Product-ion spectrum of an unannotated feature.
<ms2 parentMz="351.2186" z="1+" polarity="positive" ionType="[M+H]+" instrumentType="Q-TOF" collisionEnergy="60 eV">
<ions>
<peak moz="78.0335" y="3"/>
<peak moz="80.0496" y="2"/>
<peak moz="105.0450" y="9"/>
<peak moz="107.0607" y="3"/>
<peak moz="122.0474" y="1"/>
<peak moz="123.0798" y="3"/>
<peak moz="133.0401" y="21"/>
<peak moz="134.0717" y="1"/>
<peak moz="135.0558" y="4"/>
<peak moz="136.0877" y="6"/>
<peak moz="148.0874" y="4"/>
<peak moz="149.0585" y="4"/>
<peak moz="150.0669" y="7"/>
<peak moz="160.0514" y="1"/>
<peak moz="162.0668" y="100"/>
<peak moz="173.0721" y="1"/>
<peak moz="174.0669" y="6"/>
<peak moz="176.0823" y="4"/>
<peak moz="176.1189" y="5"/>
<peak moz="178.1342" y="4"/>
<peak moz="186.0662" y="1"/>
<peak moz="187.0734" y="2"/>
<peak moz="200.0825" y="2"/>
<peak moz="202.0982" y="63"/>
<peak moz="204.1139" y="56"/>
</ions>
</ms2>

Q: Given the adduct [M+H]+, what is the neutral mass? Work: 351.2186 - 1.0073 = 350.2113 Da.
10 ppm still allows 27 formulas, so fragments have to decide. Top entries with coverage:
C13H28ClFN8 +1.1 ppm, 79%
C18H27FN4O2 -1.4 ppm, 97%
C21H26N4O +1.9 ppm, 97%
C18H30N4OS -7.7 ppm, 96%
Fragment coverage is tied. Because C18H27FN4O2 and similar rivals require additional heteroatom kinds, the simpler C21H26N4O is chosen (+1.9 ppm; RDBE 11).
Breaking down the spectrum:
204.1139 C11H14N3O+, loss of C10H13N
202.0982 C11H12N3O+, loss of C10H15N
176.1189 C10H14N3+, loss of C11H13NO
174.0669 C9H8N3O+, loss of C12H19N
162.0668 C8H8N3O+, loss of C13H19N
150.0669 C7H8N3O+, loss of C14H19N
136.0877 C7H10N3+, loss of C14H17NO
133.0401 C7H5N2O+, loss of C14H22N2
105.0450 C6H5N2+, loss of C15H22N2O
All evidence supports C21H26N4O with the connectivity Cc1nc(N2CCCC2)ccc1NC(=O)NC1(C)Cc2ccccc2C1.
